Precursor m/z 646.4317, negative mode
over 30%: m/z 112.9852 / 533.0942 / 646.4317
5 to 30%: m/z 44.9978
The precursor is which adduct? [M+HCOO]-
Neutral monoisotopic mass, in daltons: 601.4342
Chemical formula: C36H59NO6
Parent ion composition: C37H60NO8-
Predicted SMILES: C=C(C)C1CCC2(C(=O)OCC(N)(CO)CO)CCC3(C)C(CCC4C5(C)CCC(OC(C)=O)C(C)(C)C5CCC43C)C12
Instrument: Orbitrap ID-X
Energy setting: 15% (normalized)
